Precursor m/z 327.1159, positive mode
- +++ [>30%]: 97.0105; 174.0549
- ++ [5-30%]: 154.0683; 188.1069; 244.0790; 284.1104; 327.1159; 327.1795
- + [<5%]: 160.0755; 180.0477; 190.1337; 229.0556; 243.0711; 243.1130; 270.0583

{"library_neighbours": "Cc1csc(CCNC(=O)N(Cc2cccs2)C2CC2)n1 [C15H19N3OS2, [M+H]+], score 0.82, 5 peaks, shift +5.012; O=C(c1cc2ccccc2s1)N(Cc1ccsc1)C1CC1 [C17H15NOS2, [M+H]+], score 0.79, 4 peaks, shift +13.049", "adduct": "[M+H]+", "formula": "C18H18N2O2S", "precursor_ion": "C18H19N2O2S+", "fragments": "174.0549 C10H8NO2+; 154.0683 C8H12NS+; 97.0105 C5H5S+", "smiles": "COc1ccc2cc(C(=O)N(Cc3ccsc3)C3CC3)[nH]c2c1", "instrument": "Orbitrap ID-X", "collision_energy": "NCE 15%"}
